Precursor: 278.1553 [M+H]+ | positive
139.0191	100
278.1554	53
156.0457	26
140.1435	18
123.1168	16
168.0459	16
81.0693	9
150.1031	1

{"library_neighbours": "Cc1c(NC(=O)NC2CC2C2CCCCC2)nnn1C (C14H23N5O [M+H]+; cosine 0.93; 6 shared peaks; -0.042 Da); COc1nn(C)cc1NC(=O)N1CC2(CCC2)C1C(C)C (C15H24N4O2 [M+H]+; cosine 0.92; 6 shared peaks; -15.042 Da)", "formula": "C16H20FNO2", "precursor_ion": "C16H21FNO2+", "fragments": "156.0457 C7H7FNO2+; 140.1435 C9H18N+; 139.0191 C7H4FO2+", "smiles": "O=C(NC1CC1C1CCCCC1)c1ccc(O)c(F)c1", "instrument": "Bruker timsTOF Pro 2", "collision_energy": "20 eV", "ccs": "166.5"}
